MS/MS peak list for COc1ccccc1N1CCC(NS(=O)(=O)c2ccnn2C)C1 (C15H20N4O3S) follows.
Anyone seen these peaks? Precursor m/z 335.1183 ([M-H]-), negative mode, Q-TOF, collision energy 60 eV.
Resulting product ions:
77.964 100 NO2S-
160.018 95 C4H6N3O2S-
81.032 12
96.056 8
145.007 3 C4H5N2O2S-
